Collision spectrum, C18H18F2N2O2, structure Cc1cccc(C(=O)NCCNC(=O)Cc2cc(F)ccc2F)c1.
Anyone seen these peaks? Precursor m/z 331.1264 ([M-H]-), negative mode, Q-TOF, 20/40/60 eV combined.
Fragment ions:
127.0368: 1000,
107.0302: 342,
311.1219: 315,
150.0363: 209,
177.1031: 87,
203.0828: 49,
134.0411: 27,
87.0242: 25
